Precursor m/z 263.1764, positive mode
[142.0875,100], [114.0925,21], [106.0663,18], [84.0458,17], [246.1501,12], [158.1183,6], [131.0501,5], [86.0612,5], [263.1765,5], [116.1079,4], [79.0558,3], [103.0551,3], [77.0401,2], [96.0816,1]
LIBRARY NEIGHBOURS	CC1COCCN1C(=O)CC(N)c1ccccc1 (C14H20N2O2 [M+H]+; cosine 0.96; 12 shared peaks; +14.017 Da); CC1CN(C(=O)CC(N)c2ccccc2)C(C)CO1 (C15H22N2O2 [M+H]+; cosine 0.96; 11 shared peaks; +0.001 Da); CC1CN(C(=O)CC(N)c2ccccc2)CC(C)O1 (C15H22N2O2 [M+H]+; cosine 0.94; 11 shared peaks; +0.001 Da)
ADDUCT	[M+H]+
CANDIDATE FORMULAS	C13H27O3P (-2.5 ppm), C15H22N2O2 (+3.8 ppm), C8H19FN8O (+9.7 ppm); 8 CHNOPSFCl formulas within 10 ppm
FORMULA	C15H22N2O2
PRECURSOR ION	C15H23N2O2+
SMILES	CC1CN(C(=O)CC(N)c2ccccc2)CCCO1
INSTRUMENT	Bruker timsTOF Pro 2
COLLISION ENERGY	stepped 20/40/60 eV
CCS	165.0
